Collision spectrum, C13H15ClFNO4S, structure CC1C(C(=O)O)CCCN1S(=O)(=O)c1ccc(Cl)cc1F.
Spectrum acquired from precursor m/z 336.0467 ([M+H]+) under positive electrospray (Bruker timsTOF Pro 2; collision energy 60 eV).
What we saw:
70.066 0.03 <C4H8N+>
74.015 0.05 <C6H2+>
79.055 0.03 <C6H7+>
81.071 0.03 <C6H9+>
82.066 0.07 <C5H8N+>
84.081 0.02 <C5H10N+>
93.014 0.05 <C6H2F+>
93.058 0.02
94.021 0.02 <C6H3F+>
96.082 0.05 <C6H10N+>
108.984 0.32 <C6H2Cl+>
110.060 0.02 <C6H8NO+>
116.990 0.44
128.071 0.07 <C6H10NO2+>
128.991 1.00 <C6H3ClF+>
144.985 0.60
156.997 0.24
176.957 0.03 <C6H3ClFOS+>
192.953 0.07 <C6H3ClFO2S+>
